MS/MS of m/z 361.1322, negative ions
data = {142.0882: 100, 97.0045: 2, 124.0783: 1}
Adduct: [M-H]-
Neutral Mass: 362.1390
Formula: C17H19FN4O4
Groups: carboxylic acid, urea, benzene ring, piperidine, aryl fluoride
Smiles: O=C(O)CC1CCCN(C(=O)NCc2nc(-c3cccc(F)c3)no2)C1
Instrument: Bruker timsTOF Pro 2
Collision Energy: 60 eV
Ccs: 190.0
